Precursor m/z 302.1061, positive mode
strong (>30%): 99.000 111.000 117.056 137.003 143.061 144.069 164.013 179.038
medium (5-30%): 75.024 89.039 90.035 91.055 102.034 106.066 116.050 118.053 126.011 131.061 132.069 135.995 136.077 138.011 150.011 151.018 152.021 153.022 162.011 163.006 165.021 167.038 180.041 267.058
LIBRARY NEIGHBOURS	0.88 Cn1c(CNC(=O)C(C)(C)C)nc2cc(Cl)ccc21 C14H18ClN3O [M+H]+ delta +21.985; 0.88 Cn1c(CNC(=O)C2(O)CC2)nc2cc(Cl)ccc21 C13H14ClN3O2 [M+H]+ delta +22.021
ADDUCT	[M+H]+
NEUTRAL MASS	301.0982
FORMULA	C16H16ClN3O
SMILES	Cn1c(CNc2cccc(CO)c2)nc2cc(Cl)ccc21
NAME	(3-{[(5-chloro-1-methyl-1H-1,3-benzodiazol-2-yl)methyl]amino}phenyl)methanol
INSTRUMENT	Bruker timsTOF Pro 2
COLLISION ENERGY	60 eV
CCS	170.8
